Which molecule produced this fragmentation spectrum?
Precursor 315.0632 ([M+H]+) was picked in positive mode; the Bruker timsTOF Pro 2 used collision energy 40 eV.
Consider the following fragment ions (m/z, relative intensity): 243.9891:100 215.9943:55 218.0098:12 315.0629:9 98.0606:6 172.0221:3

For [M+H]+ the neutral molecule weighs 315.0632 - 1.0073 = 314.0559.
84 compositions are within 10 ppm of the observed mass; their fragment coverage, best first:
C10H11ClF4N4O +0.5 ppm, 100%
C11H9F3N6S -0.7 ppm, 100%
C9H11F4N4O2P +1.1 ppm, 100%
C12H11FN2O7 +2.8 ppm, 100%
C16H14N2OS2 +3.7 ppm, 100%
Tie-break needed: C16H14N2OS2 = C11H9F3N6S on fragment coverage. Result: C16H14N2OS2 (+3.7 ppm, RDBE 11).
Explaining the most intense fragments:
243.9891 C12H6NOS2+, loss of pyrrolidine (C4H9N)
218.0098 C11H8NS2+, loss of C5H7NO
215.9943 C11H6NS2+, loss of C5H9NO
98.0606 C5H8NO+, loss of C11H7NS2
Thus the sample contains 2-[5-(pyrrolidine-1-carbonyl)thiophen-2-yl]-1,3-benzothiazole (C16H14N2OS2), drawn as c1ccc2nc(-c3ccc(C(=O)N4CCCC4)s3)sc2c1.
